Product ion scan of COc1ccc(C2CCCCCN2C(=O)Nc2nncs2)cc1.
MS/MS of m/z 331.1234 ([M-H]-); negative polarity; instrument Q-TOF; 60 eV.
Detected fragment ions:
118.029:17, 119.050:44, 134.025:29, 146.061:100, 188.105:2, 189.116:4, 230.107:6, 272.141:4
